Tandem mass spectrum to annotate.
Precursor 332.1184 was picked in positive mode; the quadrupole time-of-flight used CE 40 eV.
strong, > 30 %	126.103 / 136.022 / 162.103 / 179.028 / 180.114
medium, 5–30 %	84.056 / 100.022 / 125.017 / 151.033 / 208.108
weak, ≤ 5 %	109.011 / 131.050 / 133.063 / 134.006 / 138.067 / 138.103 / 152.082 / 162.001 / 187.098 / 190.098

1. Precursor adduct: [M+H]+
2. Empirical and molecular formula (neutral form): C15H17N5O2S
3. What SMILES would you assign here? CCCc1cc(NC(=O)CCc2nc(-c3ccsc3)no2)n[nH]1
